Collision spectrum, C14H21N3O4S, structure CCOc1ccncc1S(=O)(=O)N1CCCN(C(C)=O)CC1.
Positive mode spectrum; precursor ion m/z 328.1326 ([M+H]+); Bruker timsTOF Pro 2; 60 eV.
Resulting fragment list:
[157.9912,100] "C5H4NO3S+"
[141.9961,30] "C5H4NO2S+"
[101.1079,65] "C5H13N2+"
[100.0764,10] "C5H10NO+"
[99.0923,70] "C5H11N2+"
[98.0845,8] "C5H10N2+"
[98.0066,9] "C4H4NS+"
[96.0450,30] "C5H6NO+"
[94.0295,67] "C5H4NO+"
[85.0765,12] "C4H9N2+"
[84.0815,18] "C5H10N+"
[82.0660,36] "C5H8N+"
[78.0345,13] "C5H4N+"
[70.0658,16] "C4H8N+"
[68.0503,14] "C4H6N+"
[66.0346,8] "C4H4N+"
